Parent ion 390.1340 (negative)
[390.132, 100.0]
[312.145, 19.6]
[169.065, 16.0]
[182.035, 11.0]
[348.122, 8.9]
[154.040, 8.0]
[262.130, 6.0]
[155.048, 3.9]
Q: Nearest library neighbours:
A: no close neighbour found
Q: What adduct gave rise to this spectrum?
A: [M-H]-
Q: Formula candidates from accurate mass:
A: C18H22ClN5O3 (+0.4 ppm), C14H27ClFNO8 (+0.9 ppm), C15H23ClFN5O4 (-2.5 ppm), C16H26FN3O3S2 (+3.4 ppm); 60 CHNOPSFCl formulas within 5 ppm
Q: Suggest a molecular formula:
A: C18H22ClN5O3
Q: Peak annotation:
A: 348.122 C16H19ClN5O2-, 312.145 C16H18N5O2-
Q: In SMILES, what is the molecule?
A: CC(=O)Nc1c(C(=O)N2CCN(CCO)CC2)cnn1-c1ccccc1Cl
Q: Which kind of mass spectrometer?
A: Orbitrap ID-X, MSn scans merged into one pseudo-MS2
Q: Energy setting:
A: NCE 20/30/40/60 merged
